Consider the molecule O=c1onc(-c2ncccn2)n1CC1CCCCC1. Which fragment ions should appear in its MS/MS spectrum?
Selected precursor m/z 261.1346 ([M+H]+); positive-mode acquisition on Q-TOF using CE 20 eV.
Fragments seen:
261.1352 7 C13H17N4O2+, 165.0413 100 C6H5N4O2+, 121.0513 18 C5H5N4+, 97.1015 7 C7H13+, 79.0292 4 C4H3N2+
